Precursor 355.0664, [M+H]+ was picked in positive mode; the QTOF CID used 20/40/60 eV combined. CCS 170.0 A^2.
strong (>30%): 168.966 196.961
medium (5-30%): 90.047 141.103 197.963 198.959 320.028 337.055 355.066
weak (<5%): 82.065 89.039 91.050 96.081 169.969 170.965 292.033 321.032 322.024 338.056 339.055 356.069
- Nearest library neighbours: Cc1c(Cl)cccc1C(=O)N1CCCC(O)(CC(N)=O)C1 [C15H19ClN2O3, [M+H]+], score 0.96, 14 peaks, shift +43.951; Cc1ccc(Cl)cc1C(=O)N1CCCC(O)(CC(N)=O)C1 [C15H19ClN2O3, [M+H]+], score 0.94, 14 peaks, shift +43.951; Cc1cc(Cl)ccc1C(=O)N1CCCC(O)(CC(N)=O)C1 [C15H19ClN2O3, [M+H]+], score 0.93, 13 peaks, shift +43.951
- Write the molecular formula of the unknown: C15H19BrN2O3
- SMILES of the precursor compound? Cc1c(Br)cccc1C(=O)N1CCCC(O)(CC(N)=O)C1
